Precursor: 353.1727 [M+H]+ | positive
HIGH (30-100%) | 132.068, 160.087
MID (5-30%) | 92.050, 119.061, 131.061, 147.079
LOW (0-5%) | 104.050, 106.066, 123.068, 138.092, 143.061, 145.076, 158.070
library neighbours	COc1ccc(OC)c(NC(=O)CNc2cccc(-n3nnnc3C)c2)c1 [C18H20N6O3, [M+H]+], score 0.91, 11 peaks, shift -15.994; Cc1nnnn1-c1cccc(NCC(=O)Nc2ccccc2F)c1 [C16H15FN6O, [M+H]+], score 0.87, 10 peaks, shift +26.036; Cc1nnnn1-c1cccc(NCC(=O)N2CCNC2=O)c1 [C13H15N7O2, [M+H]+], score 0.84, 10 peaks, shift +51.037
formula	C18H20N6O2
smiles	COc1ccc(C)cc1NC(=O)CNc1cccc(-n2nnnc2C)c1
instrument	Bruker timsTOF Pro 2
collision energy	40 eV
ccs	185.4
